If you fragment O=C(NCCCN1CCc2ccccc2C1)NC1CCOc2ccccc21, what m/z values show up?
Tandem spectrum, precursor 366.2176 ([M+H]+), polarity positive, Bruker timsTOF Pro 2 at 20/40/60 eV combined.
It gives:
- > 30 %: 217.1346 [C13H17N2O+]; 366.2191 [C22H28N3O2+]; 133.0661 [C9H9O+]
- 5–30 %: 105.0711 [C8H9+]; 101.0722 [C4H9N2O+]; 191.1552 [C12H19N2+]; 174.1290 [C12H16N+]; 113.0717 [C5H9N2O+]; 146.0975 [C10H12N+]; 234.1615 [C13H20N3O+]
- ≤ 5 %: 233.1292 [C13H17N2O2+]; 103.0553 [C8H7+]
